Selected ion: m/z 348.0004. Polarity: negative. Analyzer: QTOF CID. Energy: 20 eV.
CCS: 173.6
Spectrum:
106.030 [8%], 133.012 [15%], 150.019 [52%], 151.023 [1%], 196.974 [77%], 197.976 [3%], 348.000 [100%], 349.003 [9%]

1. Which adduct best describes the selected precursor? [M-H]-
2. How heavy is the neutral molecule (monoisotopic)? 349.0079
3. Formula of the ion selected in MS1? C15H10NO5S2-
4. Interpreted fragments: 196.974 C8H5O2S2-; 150.019 C7H4NO3-; 133.012 C8H5S-; 106.030 C6H4NO-
5. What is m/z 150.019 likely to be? C7H4NO3-
6. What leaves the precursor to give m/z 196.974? C7H5NO3
7. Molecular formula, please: C15H11NO5S2
8. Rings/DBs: 11
9. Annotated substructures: carboxylic acid; phenol; aniline nitrogen; sulfonamide; benzene ring; thiophene
10. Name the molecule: 4-(1-benzothiophene-3-sulfonamido)-3-hydroxybenzoic acid
11. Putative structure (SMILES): O=C(O)c1ccc(NS(=O)(=O)c2csc3ccccc23)c(O)c1
